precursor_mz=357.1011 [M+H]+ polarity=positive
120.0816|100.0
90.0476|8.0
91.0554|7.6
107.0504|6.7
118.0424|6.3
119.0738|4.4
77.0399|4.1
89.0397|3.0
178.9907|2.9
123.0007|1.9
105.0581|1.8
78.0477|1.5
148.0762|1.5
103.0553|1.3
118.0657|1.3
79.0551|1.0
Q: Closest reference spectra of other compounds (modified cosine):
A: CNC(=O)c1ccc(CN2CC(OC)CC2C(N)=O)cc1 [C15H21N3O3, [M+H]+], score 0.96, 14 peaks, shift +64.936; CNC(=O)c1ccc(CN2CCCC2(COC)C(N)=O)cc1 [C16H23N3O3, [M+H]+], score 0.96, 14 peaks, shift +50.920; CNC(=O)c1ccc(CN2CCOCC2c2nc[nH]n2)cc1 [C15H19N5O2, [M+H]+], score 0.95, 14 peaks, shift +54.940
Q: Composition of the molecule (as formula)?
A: C19H17ClN2O3
Q: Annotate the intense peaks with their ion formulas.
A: 120.0816 C8H10N+, 91.0554 C7H7+, 90.0476 C7H6+
Q: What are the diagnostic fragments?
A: 91.0554 = benzyl/tropylium, 77.0399 = phenyl
Q: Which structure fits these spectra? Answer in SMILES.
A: CNC(=O)c1ccc(CN(C)C(=O)c2cc3cc(Cl)ccc3o2)cc1
Q: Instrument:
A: Bruker timsTOF Pro 2
Q: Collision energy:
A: 60 eV
Q: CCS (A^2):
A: 192.7
